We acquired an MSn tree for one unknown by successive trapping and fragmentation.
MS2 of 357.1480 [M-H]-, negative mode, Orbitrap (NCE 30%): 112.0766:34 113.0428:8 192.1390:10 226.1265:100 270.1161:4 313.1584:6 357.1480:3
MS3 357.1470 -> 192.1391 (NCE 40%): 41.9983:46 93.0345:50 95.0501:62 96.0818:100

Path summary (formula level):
C16H25N2O5S- -(C4H7NO4S)-> C12H18NO-
Which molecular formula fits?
C16H26N2O5S
What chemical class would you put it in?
Organic acids and derivatives > Carboxylic acids and derivatives > Amino acids, peptides, and analogues
So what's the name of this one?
Cilastatin
Annotated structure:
CC1(C)CC1C(=O)NC(=CCCCCSCC(N)C(=O)O)C(=O)O
